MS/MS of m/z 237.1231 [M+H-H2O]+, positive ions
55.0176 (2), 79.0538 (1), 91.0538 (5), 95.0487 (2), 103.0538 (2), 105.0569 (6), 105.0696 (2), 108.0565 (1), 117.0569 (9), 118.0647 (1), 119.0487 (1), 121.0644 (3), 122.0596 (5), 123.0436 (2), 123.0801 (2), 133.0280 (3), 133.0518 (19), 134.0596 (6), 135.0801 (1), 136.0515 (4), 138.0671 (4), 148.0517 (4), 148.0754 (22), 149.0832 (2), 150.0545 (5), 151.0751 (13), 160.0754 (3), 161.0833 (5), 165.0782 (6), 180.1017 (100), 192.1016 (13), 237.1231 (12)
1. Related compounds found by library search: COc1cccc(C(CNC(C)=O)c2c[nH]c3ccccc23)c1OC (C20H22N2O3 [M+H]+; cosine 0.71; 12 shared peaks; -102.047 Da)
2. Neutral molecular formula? C12H18N2O4
3. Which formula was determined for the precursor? C12H17N2O3+
4. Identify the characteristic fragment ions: 91.0538 = benzyl/tropylium
5. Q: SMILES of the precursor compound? COc1ccc(OC)c(C(O)CNC(=O)CN)c1
6. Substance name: midodrine
7. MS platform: Orbitrap ID-X
8. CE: stepped or merged NCE 20/30/60
